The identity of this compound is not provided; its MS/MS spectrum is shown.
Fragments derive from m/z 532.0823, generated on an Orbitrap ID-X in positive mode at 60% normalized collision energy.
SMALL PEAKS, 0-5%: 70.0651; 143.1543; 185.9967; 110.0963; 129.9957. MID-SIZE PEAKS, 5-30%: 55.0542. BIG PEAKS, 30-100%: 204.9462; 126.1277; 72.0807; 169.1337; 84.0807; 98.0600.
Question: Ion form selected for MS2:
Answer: [M+H]+
Question: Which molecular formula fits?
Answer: C20H24BrF2N5O3S
Question: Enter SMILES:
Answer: NC(=O)c1c(OCc2c(F)cc(Br)cc2F)nsc1NC(=O)NCCCCN1CCCC1
